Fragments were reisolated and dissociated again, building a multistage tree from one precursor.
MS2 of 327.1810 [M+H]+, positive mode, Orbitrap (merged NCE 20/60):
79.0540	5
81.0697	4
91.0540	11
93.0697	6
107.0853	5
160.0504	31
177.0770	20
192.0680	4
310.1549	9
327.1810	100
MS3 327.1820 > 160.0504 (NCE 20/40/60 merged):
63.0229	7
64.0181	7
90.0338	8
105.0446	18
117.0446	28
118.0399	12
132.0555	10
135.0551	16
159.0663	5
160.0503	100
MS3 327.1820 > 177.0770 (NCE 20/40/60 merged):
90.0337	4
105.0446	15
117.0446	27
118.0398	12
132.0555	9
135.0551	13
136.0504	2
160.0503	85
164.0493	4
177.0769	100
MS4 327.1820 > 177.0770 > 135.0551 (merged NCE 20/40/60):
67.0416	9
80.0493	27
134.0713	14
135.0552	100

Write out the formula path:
C18H23N4O2+ -(C10H17NO)-> C8H6N3O+
C18H23N4O2+ -(C10H14O)-> C8H9N4O+ -(CH2N2)-> C7H7N2O+
Which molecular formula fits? C18H22N4O2
Compound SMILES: NC(=O)c1cnc2[nH]ccc2c1NC1C2CC3CC1CC(O)(C3)C2
Proposed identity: Peficitinib
